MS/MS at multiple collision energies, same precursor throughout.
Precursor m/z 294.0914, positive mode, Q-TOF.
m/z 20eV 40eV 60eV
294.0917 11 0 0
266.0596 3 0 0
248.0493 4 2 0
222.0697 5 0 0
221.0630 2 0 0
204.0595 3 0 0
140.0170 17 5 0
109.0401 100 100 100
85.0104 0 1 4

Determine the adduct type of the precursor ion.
[M+H]+
Product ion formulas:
140.0170 C6H6NOS+, 109.0401 C5H5N2O+
Best-fit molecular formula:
C13H15N3O3S
Connectivity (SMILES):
O=C(Nc1cc(C)c(C(=O)OCC)s1)c1ccn(C)n1
